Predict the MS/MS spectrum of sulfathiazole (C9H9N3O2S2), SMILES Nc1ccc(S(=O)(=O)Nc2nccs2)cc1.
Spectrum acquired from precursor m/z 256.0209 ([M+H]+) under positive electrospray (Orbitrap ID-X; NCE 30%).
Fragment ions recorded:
LARGE: 156.011 [C6H6NO2S+], 108.044, 92.049 [C6H6N+]
MEDIUM: 101.017 [C3H5N2S+], 110.060
